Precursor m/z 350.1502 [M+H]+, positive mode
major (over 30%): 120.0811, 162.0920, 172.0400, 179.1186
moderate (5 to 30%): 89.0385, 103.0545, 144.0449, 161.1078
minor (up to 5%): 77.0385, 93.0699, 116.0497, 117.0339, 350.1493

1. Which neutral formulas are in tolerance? C13H24F4NO3P (-0.2 ppm), C11H21FN7O3P (+0.5 ppm), C20H19N3O3 (+0.8 ppm); 65 CHNOPSFCl formulas within 10 ppm
2. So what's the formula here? C20H19N3O3
3. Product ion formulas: 179.1186 C10H15N2O+, 172.0400 C10H6NO2+, 162.0920 C10H12NO+, 120.0811 C8H10N+, 89.0385 C7H5+
4. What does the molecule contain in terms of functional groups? amide, benzene ring, pyridine
5. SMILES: CC(=O)NCC(NC(=O)c1c[nH]c(=O)c2ccccc12)c1ccccc1
6. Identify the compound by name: N-{2-[(1-oxo-1,2-dihydroisoquinolin-4-yl)formamido]-2-phenylethyl}acetamide
7. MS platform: Bruker timsTOF Pro 2
8. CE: 20/40/60 eV combined
9. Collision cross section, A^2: 184.5
